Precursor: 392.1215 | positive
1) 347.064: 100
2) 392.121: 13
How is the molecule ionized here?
[M+H]+
Possible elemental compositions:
C19H16F3N3O3 (-0.4 ppm), C24H19ClFNO (+0.8 ppm), C14H28ClFNO4PS (-1.8 ppm), C12H13F4N9O2 (+3.6 ppm), C16H23ClF5NS (-4.5 ppm); 71 CHNOPSFCl formulas within 5 ppm
MolecularFormula:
C19H16F3N3O3
Annotate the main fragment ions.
347.064 C17H10F3N2O3+
In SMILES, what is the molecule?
CCNC(=O)c1ccc(NC(=O)c2cc3c(C(F)(F)F)cc(C)nc3o2)cc1
Instrument:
Orbitrap ID-X
Which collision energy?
15% (normalized)
